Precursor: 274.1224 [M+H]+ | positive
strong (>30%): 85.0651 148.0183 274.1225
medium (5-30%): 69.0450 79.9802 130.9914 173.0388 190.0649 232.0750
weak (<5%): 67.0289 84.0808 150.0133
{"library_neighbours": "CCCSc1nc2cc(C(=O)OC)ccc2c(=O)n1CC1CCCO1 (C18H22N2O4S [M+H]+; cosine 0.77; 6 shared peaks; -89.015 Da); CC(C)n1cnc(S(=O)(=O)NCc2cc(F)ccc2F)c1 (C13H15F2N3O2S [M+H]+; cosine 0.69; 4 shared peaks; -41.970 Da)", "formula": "C11H19N3O3S", "fragments": "190.0649 C6H12N3O2S+, 85.0651 C5H9O+, 69.0450 C3H5N2+", "smiles": "CC(C)n1cc(S(=O)(=O)NC2(C)CCOC2)cn1", "instrument": "Bruker timsTOF Pro 2", "collision_energy": "20/40/60 eV combined", "ccs": "161.7"}
